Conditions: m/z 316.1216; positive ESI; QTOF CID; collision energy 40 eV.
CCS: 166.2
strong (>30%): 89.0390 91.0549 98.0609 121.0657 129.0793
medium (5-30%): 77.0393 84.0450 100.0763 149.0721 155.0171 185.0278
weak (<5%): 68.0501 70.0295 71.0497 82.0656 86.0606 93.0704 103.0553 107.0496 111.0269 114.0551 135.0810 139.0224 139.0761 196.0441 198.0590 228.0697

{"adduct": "[M+H]+", "formula": "C14H21NO5S", "diagnostic_ions": "91.0549 = benzyl/tropylium, 77.0393 = phenyl", "smiles": "COCc1cccc(S(=O)(=O)N2CCOC(COC)C2)c1"}
